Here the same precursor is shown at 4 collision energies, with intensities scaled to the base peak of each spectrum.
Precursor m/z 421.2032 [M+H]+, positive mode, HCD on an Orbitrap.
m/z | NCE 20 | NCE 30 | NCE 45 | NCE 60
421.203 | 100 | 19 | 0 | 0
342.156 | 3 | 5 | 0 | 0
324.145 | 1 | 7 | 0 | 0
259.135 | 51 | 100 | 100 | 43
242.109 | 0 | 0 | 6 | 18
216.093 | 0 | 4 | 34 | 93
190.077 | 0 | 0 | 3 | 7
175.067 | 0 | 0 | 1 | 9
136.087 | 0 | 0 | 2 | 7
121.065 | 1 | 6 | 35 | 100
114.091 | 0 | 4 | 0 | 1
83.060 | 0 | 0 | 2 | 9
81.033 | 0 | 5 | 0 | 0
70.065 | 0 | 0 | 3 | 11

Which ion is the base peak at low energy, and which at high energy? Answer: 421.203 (C24H26FN4O2+) and 121.065 (C8H9O+), respectively.
Question: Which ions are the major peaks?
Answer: 259.135 C14H16FN4+; 242.109 C14H13FN3+; 216.093 C12H11FN3+; 121.065 C8H9O+; 70.065 C4H8N+
Question: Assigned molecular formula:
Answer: C24H25FN4O2
Question: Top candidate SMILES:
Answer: COc1ccc(CCC(=O)N2CCN(c3ccc(-c4ccc(F)cc4)nn3)CC2)cc1
